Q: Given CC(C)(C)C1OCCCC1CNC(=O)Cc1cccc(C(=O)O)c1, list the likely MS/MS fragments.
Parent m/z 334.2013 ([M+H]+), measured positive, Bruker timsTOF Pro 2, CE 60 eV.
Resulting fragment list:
# mass/charge height Ion
1 77.039 9 C6H5+
2 79.055 13 C6H7+
3 81.071 11 C6H9+
4 89.039 14 C7H5+
5 91.055 10 C7H7+
6 95.086 9 C7H11+
7 106.066 9 C7H8N+
8 107.050 11 C7H7O+
9 116.050 12 C8H6N+
10 117.034 8 C8H5O+
11 135.045 100 C8H7O2+
12 162.056 15 C9H8NO2+
CCS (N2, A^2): 180.8
